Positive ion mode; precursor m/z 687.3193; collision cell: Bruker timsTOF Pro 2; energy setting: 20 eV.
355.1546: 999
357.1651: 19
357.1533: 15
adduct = [2M+Na]+
formula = C17H21FN4O2
precursor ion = C34H42F2N8NaO4+
fragments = 355.1546 C17H21FN4NaO2+
